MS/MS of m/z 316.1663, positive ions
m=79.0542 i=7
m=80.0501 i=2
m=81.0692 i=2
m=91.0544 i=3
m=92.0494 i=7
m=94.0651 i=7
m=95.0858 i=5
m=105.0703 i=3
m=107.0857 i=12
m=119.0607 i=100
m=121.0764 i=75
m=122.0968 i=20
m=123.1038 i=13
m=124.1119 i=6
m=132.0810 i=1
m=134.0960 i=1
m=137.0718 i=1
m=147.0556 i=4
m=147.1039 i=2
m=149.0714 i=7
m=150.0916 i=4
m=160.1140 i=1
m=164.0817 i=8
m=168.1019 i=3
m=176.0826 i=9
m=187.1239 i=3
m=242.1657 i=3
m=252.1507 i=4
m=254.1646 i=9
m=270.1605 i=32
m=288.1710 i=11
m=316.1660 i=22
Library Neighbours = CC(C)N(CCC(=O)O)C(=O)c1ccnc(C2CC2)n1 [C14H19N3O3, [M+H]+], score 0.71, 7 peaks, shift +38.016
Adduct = [M+H]+
Formula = C17H21N3O3
Precursor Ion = C17H22N3O3+
Fragments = 288.1710 C16H22N3O2+, 270.1605 C16H20N3O+, 176.0826 C9H10N3O+, 123.1038 C8H13N+, 122.0968 C8H12N+, 121.0764 C7H9N2+, 119.0607 C7H7N2+, 107.0857 C8H11+
Groups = carboxylic acid, amide, pyrrolidine, pyrimidine
Smiles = O=C(c1ccnc(C2CC2)n1)N1CC2CCCCC2(C(=O)O)C1
Instrument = Bruker timsTOF Pro 2
Collision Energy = 40 eV
Ccs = 179.4
